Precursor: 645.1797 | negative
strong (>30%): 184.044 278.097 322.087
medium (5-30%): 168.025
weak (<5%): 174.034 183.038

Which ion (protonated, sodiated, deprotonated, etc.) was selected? [2M-H]-
Determine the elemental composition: C14H17N3O4S
Formula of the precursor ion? C28H33N6O8S2-
SMILES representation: CCc1ccc(S(=O)(=O)NCc2cnn(C)c2)cc1C(=O)O
Instrument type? Bruker timsTOF Pro 2
Which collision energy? 20/40/60 eV combined
Collision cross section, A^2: 233.0
